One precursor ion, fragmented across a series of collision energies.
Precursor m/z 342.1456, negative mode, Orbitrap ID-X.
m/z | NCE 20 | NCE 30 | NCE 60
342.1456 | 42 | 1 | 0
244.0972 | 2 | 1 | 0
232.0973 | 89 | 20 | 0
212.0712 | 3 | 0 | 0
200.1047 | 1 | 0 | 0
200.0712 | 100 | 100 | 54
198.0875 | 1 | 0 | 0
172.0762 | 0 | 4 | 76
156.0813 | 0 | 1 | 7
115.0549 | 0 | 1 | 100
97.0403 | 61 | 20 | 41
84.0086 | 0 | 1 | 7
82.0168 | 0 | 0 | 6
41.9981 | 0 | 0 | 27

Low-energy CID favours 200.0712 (C12H10NO2-), whereas high-energy CID favours 115.0549 (C9H7-).
Adduct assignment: [M-H]-
MolecularFormula: C18H21N3O4
SMILES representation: COC(=O)C(Cc1c[nH]n(C)c1=O)NC(=O)C1Cc2ccccc2C1
